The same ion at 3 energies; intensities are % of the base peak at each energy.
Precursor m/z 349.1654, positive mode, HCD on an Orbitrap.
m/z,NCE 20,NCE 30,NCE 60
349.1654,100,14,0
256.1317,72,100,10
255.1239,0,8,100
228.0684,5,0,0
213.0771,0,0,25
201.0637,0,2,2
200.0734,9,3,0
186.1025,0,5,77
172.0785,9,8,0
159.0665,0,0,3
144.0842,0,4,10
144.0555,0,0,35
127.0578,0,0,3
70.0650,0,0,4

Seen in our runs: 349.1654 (C20H21N4O2+) tops the low-energy scan, 255.1239 (C14H15N4O+) tops the high-energy scan.
Adduct	[M+H]+
Fragments	255.1239 C14H15N4O+; 213.0771 C11H9N4O+
Formula	C20H20N4O2
Smiles	CCCn1cnc2ccc(-c3noc(C(C)Oc4ccccc4)n3)cc21
Name	6-[5-(1-PHENOXYETHYL)-1,2,4-OXADIAZOL-3-YL]-1-PROPYL-1H-1,3-BENZODIAZOLE
